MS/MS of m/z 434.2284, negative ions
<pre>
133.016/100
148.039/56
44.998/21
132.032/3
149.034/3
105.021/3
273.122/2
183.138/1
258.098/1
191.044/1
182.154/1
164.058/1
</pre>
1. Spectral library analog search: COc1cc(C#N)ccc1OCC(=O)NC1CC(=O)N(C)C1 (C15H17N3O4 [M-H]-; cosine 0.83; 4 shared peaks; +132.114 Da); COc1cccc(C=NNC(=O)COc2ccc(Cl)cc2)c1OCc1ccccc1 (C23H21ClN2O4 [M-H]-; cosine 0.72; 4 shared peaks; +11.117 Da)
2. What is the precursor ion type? [M+HCOO]-
3. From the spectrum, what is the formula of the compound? C21H31N3O4
4. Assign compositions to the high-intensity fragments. 148.039 C8H6NO2-
5. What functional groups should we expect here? amide, methoxy, benzene ring
6. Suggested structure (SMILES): COc1cc(C=NNC(=O)C2CCC(C(C)(C)C)CC2)ccc1OCC(N)=O
7. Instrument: Orbitrap ID-X
8. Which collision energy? 60% (normalized)
